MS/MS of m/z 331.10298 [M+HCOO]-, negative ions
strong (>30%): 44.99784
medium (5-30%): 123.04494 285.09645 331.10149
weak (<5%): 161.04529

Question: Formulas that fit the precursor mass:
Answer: C7H19FN6OS2 (+0.7 ppm), C13H18O7 (-1.7 ppm), C8H15N8O2P (-2.7 ppm), C14H19FO3S (+3.1 ppm), C11H24Cl2N2S (+3.7 ppm); 18 CHNOPSFCl formulas within 5 ppm
Question: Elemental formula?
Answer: C13H18O7
Question: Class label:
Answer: Organooxygen compounds / Carbohydrates and carbohydrate conjugates
Question: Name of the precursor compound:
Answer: Gastrodin
Question: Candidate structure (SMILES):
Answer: C1(O)C(CO)OC(Oc2ccc(CO)cc2)C(O)C1O
Question: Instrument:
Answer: Orbitrap ID-X
Question: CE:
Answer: NCE 15%
